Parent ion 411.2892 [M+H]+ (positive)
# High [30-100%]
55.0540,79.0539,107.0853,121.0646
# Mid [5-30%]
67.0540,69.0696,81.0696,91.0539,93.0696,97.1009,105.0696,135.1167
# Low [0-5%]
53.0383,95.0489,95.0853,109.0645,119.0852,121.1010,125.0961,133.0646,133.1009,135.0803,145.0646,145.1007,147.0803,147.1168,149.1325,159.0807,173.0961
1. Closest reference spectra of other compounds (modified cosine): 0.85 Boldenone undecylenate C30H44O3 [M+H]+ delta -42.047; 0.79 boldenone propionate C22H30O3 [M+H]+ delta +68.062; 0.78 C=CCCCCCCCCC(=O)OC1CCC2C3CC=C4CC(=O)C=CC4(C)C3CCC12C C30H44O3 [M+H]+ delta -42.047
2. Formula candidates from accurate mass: C27H38O3 (-0.4 ppm), C19H42N2O5S (+1.2 ppm), C20H44ClN2O2P (-2.4 ppm); 18 CHNOPSFCl formulas within 5 ppm
3. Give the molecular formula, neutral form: C27H38O3
4. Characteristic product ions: 69.0696 = prenyl cation
5. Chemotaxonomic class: Steroid esters
6. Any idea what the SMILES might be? CC12C=CC(=O)C=C1CCC1C2CCC2(C)C(OC(=O)CCC3CCCC3)CCC12
7. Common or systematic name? Boldenone Cypionate
8. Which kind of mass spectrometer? Orbitrap ID-X
9. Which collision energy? NCE 60
